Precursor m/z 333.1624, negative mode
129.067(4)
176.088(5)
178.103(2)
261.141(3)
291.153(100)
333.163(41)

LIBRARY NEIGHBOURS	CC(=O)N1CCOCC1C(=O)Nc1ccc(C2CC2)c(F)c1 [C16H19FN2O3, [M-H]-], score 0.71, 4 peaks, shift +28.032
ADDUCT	[M-H]-
NEUTRAL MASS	334.1693
FORMULA	C18H23FN2O3
FRAGMENTS	291.153 C16H20FN2O2-, 176.088 C11H11FN-, 129.067 C5H9N2O2-
GROUPS	amide, benzene ring, morpholine, aryl fluoride
SMILES	CC(=O)N1CCOCC1C(=O)NC1CCCC1c1ccc(F)cc1
INSTRUMENT	Bruker timsTOF Pro 2
COLLISION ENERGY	20/40/60 eV combined
CCS	174.0
